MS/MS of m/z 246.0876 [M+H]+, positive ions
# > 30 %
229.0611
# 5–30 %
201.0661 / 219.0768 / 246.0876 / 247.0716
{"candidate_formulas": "C12H11N3O3 (+1.2 ppm), C7H14F3N3OS (-2.6 ppm), C9H12FN3O4 (-3.5 ppm), C8H15F3NO2P (+4.4 ppm); 9 CHNOPSFCl formulas within 5 ppm", "formula": "C12H11N3O3", "rdbe": "9", "class": "Bipyridines and oligopyridines", "groups": "amide, methoxy, pyridine", "name": "Dipyrimicin B", "smiles": "COc1cc(C(N)=O)nc(-c2ccccn2)c1O", "instrument": "Orbitrap ID-X", "collision_energy": "NCE 20%"}
